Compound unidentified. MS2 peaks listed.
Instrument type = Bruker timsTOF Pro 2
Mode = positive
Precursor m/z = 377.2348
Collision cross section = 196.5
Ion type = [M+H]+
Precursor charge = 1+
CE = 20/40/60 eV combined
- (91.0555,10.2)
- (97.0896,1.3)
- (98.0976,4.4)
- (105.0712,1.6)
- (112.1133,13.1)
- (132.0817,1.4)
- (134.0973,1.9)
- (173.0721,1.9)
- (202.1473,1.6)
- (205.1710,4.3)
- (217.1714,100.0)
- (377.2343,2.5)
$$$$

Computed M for [M+H]+: 377.2348 - 1.0073 = 376.2275
36 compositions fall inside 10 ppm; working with C23H28N4O (+3.2 ppm; RDBE 12).
Product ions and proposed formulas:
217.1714 C14H21N2+, loss of C9H8N2O
205.1710 C13H21N2+, loss of C10H8N2O
112.1133 C7H14N+, loss of C16H15N3O
98.0976 C6H12N+, loss of C17H17N3O
91.0555 C7H7+, loss of C16H22N4O; benzyl/tropylium
Possible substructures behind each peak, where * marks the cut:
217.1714 *CN1CCN(Cc2ccccc2)C(C)(C)C1
205.1710 *N1CCN(Cc2ccccc2)C(C)(C)C1
91.0555 *Cc1ccccc1
Verdict: c1ccc(CN2CCN(CCc3nc4ccccc4c(=O)[nH]3)CC2(C)C)cc1 (formula C23H28N4O).
